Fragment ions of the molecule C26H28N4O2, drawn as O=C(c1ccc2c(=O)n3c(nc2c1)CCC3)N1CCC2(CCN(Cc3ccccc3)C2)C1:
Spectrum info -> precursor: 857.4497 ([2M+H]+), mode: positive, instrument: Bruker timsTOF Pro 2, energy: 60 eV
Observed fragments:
strong (>30%): 429.2294 [C26H29N4O2+]
medium (5-30%): 91.0547 [C7H7+]
Ion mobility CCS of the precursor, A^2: 286.2
